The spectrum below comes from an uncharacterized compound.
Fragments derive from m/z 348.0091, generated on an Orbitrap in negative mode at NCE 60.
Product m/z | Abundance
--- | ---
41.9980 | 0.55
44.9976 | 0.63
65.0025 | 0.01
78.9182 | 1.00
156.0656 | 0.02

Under [M+HCOO]-, neutral M equals 348.0091 - 44.9982 = 303.0109 Da.
Elemental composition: C11H14BrNO4, +0.9 ppm, RDBE 5.
Fragment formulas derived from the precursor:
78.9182 Br-, loss of C12H15NO6; bromide
41.9980 CNO-, loss of C11H15BrO5; cyanate
We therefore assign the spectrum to O=C(NCC1(O)CCOCC1)c1ccc(Br)o1, a compound of formula C11H14BrNO4.
